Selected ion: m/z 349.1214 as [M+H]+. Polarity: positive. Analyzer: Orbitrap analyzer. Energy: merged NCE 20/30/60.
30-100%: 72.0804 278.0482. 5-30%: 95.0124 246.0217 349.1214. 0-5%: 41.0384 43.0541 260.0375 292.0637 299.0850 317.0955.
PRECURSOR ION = C17H21N2O4S+
FRAGMENTS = 278.0482 C13H12NO4S+; 246.0217 C12H8NO3S+; 95.0124 C5H3O2+; 72.0804 C4H10N+
FORMULA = C17H20N2O4S
RDBE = 9
SMILES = COC(=O)c1c(NC(=O)c2ccco2)sc2c1CCN(C(C)C)C2
